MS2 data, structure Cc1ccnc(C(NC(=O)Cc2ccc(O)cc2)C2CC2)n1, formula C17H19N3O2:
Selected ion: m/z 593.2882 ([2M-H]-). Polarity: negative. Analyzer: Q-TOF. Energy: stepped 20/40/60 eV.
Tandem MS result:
133.0313 / 0.03 "C8H5O2-";
162.1044 / 0.50 "C9H12N3-";
188.0819 / 0.03 "C10H10N3O-";
296.1407 / 1.00 "C17H18N3O2-"
Ion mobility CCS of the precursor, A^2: 237.6
